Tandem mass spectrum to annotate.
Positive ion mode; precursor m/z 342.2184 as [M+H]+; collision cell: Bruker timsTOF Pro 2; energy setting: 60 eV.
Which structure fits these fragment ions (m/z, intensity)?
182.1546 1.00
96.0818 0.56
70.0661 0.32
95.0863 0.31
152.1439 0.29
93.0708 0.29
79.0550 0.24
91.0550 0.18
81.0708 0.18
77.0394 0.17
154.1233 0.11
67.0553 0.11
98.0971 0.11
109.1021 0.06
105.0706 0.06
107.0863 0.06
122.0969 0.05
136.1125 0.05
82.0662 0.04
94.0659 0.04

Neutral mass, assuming [M+H]+: 342.2184 - 1.0073 = 341.2111 Da.
10 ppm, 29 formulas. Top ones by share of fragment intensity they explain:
C17H28FN3O3 -1.0 ppm, 89%
C20H27N3O2 +2.3 ppm, 89%
C18H32NO3P -2.5 ppm, 89%
C19H32ClNO2 -3.0 ppm, 89%
Parsimony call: C20H27N3O2 (+2.3 ppm, RDBE 9) beats C17H28FN3O3, which covers the fragments equally but needs more heteroatom kinds.
Assign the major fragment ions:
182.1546 C11H20NO+, loss of C9H8N2O
152.1439 C10H18N+, loss of C10H10N2O2
96.0818 C6H10N+, loss of C14H18N2O2
95.0863 C7H11+, loss of C13H17N3O2
93.0708 C7H9+, loss of C13H19N3O2
91.0550 C7H7+, loss of C13H21N3O2
81.0708 C6H9+, loss of C14H19N3O2
79.0550 C6H7+, loss of C14H21N3O2
70.0661 C4H8N+, loss of C16H20N2O2
This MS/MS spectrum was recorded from N#Cc1ccccc1NC(=O)CCN1CCC(C2CCOCC2)CC1, which has the formula C20H27N3O2.
